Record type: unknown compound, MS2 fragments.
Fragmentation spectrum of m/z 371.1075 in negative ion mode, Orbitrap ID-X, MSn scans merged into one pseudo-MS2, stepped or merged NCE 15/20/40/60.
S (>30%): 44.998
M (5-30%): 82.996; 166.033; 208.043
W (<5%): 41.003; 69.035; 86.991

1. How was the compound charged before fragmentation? [M+HCOO]-
2. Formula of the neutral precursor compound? C18H18N2O2S
3. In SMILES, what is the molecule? c1ccsc1CNC(=O)CCc1conc1-c1ccc(C)cc1
4. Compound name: 3-[3-(4-METHYLPHENYL)-1,2-OXAZOL-4-YL]-N-[(THIOPHEN-2-YL)METHYL]PROPANAMIDE
